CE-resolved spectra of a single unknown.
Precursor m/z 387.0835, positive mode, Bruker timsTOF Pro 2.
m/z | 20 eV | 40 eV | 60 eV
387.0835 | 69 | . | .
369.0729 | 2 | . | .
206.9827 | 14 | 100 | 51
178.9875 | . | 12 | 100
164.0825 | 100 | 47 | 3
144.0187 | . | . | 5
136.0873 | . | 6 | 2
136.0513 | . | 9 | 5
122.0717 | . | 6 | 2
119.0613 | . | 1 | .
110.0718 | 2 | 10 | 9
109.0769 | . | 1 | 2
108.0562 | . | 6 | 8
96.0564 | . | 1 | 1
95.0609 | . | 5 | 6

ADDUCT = [M+H]+
FRAGMENTS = 206.9827 C8H3ClF3O+, 178.9875 C7H3ClF3+
FORMULA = C16H14ClF3N4O2
SMILES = C1(=O)C(NC(=O)c2ccc(C(F)(F)F)cc2Cl)CCN1c1cnn(C)c1
NAME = 2-chloro-N-[1-(1-methyl-1H-pyrazol-4-yl)-2-oxopyrrolidin-3-yl]-4-(trifluoromethyl)benzamide
